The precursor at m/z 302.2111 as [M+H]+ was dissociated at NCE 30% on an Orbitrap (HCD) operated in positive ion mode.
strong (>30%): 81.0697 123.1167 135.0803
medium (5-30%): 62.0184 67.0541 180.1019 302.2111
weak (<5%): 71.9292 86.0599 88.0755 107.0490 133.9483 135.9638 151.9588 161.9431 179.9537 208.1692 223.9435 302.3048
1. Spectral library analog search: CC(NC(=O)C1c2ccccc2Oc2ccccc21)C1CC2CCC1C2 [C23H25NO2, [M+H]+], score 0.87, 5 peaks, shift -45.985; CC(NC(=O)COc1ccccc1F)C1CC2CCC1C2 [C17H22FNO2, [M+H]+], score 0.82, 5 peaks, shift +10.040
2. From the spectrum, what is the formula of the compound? C19H27NO2
3. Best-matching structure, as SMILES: CCC(Oc1ccccc1)C(=O)NC(C)C1CC2CCC1C2
